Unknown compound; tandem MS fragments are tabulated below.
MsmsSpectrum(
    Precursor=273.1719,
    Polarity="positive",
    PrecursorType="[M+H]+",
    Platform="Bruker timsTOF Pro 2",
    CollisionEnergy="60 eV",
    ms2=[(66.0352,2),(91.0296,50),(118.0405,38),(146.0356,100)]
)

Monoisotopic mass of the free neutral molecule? 272.1637
Looking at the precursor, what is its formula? C15H21N4O+
Annotate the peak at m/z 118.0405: C6H4N3+
What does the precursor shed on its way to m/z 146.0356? C8H17N
Molecular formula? C15H20N4O
Unsaturation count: 8
Functional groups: amide, pyrrolidine, pyrazole, pyrimidine
Top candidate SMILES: CC(C)CC1CCN(C(=O)c2cc3ncccn3n2)C1
Q: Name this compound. 3-(2-methylpropyl)-1-{pyrazolo[1,5-a]pyrimidine-2-carbonyl}pyrrolidine
